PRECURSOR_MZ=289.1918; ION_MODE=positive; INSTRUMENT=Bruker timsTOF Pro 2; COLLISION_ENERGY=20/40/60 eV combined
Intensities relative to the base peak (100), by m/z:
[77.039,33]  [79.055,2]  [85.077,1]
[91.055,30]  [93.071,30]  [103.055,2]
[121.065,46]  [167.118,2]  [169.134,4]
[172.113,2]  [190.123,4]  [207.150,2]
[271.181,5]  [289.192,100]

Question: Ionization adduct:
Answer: [M+H]+
Question: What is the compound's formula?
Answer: C17H24N2O2
Question: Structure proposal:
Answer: O=C(NC1CCN(Cc2ccc(CO)cc2)C1)C1CCC1
